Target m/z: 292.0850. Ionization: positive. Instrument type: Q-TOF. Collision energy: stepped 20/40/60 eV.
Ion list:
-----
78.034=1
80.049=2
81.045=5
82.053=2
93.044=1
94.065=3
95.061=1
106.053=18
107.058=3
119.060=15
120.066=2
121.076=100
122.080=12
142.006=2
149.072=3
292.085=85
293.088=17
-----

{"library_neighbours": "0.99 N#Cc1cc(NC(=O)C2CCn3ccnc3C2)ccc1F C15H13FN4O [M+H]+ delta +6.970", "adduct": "[M+H]+", "formula": "C14H14ClN3O2", "precursor_ion": "C14H15ClN3O2+", "fragments": "121.076 C7H9N2+; 119.060 C7H7N2+; 106.053 C6H6N2+; 81.045 C4H5N2+", "groups": "amide; phenol; benzene ring; imidazole; aryl chloride", "smiles": "O=C(Nc1ccc(O)c(Cl)c1)C1CCn2ccnc2C1"}
